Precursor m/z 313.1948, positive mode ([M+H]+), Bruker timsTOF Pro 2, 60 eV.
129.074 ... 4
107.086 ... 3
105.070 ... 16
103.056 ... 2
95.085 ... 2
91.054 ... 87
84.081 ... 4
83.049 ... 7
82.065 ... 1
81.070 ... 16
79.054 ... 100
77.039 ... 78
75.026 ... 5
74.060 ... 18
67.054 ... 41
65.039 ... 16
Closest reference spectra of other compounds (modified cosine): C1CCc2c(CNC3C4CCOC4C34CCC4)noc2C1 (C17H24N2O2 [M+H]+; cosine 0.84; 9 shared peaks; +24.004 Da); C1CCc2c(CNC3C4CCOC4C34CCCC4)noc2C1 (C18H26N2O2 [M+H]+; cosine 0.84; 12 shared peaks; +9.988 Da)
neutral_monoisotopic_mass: 312.1871
Write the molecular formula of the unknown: C16H28N2O2S
Write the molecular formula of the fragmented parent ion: C16H29N2O2S+
Identify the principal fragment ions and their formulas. 91.054 C7H7+; 79.054 C6H7+; 77.039 C6H5+; 74.060 C3H8NO+; 67.054 C5H7+
Index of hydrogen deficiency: 4
Best-matching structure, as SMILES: CCSC1CCC(NC(=O)NC2CCOC(C3CC3)C2)C1
